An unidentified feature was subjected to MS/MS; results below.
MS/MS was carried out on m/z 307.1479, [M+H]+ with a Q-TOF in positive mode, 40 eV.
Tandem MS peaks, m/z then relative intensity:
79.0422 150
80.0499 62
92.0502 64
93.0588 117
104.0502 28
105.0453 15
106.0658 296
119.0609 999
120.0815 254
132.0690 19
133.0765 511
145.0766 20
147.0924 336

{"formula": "C16H22N2O2S", "smiles": "O=S(=O)(CC1CC2(CC2)C1)N(Cc1ccncc1)C1CC1"}
